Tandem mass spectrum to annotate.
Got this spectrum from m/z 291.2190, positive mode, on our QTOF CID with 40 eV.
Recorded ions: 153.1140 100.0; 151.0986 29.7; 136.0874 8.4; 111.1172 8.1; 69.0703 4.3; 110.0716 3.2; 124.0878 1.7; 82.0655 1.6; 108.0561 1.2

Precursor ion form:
[M+H]+
Note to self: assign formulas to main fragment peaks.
153.1140 C7H13N4+; 151.0986 C7H11N4+; 136.0874 C7H10N3+; 111.1172 C8H15+; 110.0716 C5H8N3+; 69.0703 C5H9+
Best-fit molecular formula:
C16H26N4O
Rings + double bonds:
6
Top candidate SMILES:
CCC1CCC(C(=O)N2CCC(c3nnc[nH]3)CC2)CC1
